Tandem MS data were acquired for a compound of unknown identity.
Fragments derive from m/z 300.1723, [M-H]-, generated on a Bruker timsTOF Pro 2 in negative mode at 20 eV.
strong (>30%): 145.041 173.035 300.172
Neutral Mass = 301.1790
Precursor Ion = C17H22N3O2-
Fragments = 173.035 C9H5N2O2-, 145.041 C8H5N2O-
Formula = C17H23N3O2
Rdbe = 8
Groups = amide, benzene ring, imidazole
Name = N-methyl-N-(4-methylcyclohexyl)-2-(2-oxo-2,3-dihydro-1H-1,3-benzodiazol-1-yl)acetamide
Smiles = CC1CCC(N(C)C(=O)Cn2c(=O)[nH]c3ccccc32)CC1
